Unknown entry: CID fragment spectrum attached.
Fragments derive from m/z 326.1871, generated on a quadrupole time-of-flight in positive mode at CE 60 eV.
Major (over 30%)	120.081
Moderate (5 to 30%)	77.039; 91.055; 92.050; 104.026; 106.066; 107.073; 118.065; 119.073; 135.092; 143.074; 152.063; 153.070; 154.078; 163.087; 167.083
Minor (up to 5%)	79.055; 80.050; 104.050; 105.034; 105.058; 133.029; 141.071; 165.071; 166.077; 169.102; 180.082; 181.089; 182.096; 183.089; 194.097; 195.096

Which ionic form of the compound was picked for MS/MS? [M+H]+
Elemental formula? C19H23N3O2
Molecular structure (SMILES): CCCNC(=O)c1cccc(C(=O)NCCc2ccc(C)nc2)c1
